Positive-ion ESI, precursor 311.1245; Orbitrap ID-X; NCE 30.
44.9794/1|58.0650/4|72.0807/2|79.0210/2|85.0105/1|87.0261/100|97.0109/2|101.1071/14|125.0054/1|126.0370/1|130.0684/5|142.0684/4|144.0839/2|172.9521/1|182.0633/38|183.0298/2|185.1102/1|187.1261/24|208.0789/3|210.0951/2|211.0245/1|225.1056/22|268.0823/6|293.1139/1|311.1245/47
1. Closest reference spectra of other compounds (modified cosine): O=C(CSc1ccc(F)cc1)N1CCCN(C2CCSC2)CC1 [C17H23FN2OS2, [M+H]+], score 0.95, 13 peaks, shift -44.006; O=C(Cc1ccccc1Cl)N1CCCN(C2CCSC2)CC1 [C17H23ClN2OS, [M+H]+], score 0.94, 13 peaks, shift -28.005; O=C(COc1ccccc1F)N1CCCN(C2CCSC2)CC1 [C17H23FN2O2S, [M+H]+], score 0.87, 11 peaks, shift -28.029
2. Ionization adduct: [M+H]+
3. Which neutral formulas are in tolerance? C15H22N2OS2 (-0.4 ppm), C13H24FO3PS (+1.4 ppm), C15H14N6O2 (-1.9 ppm), C12H20F2N2O3S (+3.1 ppm), C13H23ClO6 (-3.5 ppm); 22 CHNOPSFCl formulas within 5 ppm
4. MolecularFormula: C15H22N2OS2
5. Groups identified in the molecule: amide, tertiary amine, thioether, thiophene
6. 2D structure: O=C(Cc1ccsc1)N1CCCN(C2CCSC2)CC1
